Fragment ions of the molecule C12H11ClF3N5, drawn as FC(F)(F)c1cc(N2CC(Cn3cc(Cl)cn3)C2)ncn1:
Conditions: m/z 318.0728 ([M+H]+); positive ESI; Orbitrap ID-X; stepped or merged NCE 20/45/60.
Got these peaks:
s (over 30%): 176.043 / 216.074 / 318.072. m (5 to 30%): 102.015 / 115.006 / 155.037 / 174.048. w (up to 5%): 119.060 / 141.021 / 147.079 / 196.068.
